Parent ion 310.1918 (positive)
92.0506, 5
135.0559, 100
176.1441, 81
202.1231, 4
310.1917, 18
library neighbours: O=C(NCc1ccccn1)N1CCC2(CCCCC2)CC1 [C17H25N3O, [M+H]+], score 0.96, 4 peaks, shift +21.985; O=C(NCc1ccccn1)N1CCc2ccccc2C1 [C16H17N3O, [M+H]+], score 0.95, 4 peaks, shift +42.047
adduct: [M+H]+
formula: C19H23N3O
fragments: 176.1441 C12H18N+; 135.0559 C7H7N2O+; 92.0506 C6H6N+
smiles: c1(CNC(=O)N2CCCC(c3ccccc3)CC2)ccccn1
instrument: Bruker timsTOF Pro 2
collision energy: 20 eV
ccs: 176.8
